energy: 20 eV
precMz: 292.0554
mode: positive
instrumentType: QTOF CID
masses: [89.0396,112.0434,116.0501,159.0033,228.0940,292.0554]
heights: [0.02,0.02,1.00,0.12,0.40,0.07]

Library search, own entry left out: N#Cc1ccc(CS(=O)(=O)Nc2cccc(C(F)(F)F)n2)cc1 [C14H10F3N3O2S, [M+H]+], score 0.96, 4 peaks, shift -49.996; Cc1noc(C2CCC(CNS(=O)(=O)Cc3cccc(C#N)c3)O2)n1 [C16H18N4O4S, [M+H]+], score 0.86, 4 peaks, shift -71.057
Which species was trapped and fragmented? [M+H]+
Formula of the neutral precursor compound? C13H10FN3O2S
Major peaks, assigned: 159.0033 C5H4FN2OS+
functional_groups: nitrile, sulfonamide, benzene ring, pyridine, aryl fluoride
Suggested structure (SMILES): N#Cc1ccc(CS(=O)(=O)Nc2ncccc2F)cc1
